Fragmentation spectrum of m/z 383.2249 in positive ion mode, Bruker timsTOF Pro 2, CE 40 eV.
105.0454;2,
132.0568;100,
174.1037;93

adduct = [M+H]+
formula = C22H27FN4O
smiles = C1(OCc2ccc(F)cc2)CCN(Cc2cnc3c(cnn3C(C)C)c2)CC1
